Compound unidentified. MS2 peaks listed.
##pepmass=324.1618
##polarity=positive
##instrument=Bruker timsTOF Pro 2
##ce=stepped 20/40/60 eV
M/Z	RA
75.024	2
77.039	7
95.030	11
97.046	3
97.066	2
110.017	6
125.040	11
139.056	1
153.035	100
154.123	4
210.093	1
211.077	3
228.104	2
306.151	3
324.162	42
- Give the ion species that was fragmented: [M+H]+
- Which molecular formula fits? C17H22FNO4
- Predicted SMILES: COc1ccc(C(=O)N2CC(C)OC3(CCOCC3)C2)cc1F
